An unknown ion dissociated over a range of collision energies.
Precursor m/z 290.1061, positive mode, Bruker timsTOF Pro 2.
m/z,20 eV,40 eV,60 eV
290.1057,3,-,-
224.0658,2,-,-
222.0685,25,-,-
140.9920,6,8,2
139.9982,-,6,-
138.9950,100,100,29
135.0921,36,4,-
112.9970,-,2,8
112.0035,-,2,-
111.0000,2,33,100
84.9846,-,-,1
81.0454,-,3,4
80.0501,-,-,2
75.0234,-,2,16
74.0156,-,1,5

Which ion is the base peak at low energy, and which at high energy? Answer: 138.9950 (C7H4ClO+) and 111.0000 (C6H4Cl+), respectively.
1. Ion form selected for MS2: [M+H]+
2. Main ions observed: 222.0685 C12H13ClNO+, 138.9950 C7H4ClO+, 135.0921 C8H11N2+, 111.0000 C6H4Cl+, 75.0234 C6H3+
3. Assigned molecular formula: C15H16ClN3O
4. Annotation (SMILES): O=C(c1ccc(Cl)cc1)N1CCCCC1c1cn[nH]c1
